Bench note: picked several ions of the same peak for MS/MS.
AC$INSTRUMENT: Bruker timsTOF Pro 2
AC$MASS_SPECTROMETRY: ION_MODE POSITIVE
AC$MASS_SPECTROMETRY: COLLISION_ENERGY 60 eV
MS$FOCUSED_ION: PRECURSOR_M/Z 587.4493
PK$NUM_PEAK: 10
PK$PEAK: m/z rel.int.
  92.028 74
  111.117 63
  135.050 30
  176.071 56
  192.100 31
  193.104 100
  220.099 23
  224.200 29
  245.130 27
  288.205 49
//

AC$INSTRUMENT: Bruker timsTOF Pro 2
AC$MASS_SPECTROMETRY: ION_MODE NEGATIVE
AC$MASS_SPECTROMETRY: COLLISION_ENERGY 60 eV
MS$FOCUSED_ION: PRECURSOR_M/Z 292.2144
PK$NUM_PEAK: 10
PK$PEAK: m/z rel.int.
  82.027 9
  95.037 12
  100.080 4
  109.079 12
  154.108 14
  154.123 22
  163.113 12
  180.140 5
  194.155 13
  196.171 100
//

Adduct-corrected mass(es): 293.2210 from 587.4493 as [2M+H]+; 293.2217 from 292.2144 as [M-H]-.
Which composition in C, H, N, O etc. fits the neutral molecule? C15H27N5O. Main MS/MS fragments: from the [M-H]- precursor, 196.171 C12H22NO-, 194.155 C12H20NO-, 154.123 C9H16NO-, 154.108 C6H12N5-, 95.037 C3H3N4-. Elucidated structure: CC(C)N(CCc1nn[nH]n1)C(=O)C1CCCCCCC1.
